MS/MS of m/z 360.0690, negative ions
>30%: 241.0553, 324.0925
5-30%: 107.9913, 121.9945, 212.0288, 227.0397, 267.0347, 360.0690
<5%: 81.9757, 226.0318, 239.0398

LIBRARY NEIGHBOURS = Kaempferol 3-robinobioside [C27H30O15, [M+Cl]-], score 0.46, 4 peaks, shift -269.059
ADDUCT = [M+Cl]-
FORMULA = C16H15N5OS
PRECURSOR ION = C16H15ClN5OS-
FRAGMENTS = 324.0925 C16H14N5OS-; 267.0347 C13H7N4OS-; 241.0553 C12H9N4S-; 227.0397 C11H7N4S-; 212.0288 C11H6N3S-
SMILES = O=C(CNc1nc(-c2ccccn2)nc2sccc12)NC1CC1
INSTRUMENT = Orbitrap ID-X, MSn scans merged into one pseudo-MS2
COLLISION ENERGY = merged NCE 15/20/40/60
